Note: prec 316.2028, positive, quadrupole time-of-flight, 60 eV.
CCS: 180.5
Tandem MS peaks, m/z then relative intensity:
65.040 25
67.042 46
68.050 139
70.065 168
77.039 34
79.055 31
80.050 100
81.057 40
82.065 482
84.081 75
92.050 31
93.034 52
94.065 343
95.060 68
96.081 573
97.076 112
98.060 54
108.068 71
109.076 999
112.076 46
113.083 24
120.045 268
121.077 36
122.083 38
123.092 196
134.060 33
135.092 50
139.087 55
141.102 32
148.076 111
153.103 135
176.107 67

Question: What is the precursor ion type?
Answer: [M+H]+
Question: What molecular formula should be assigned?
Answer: C18H25N3O2
Question: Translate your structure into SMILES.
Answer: Cc1nn(CCO)c(C)c1CN1CC(C)(C)Oc2ccccc21
Question: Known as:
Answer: 2-{4-[(2,2-dimethyl-3,4-dihydro-2H-1,4-benzoxazin-4-yl)methyl]-3,5-dimethyl-1H-pyrazol-1-yl}ethan-1-ol
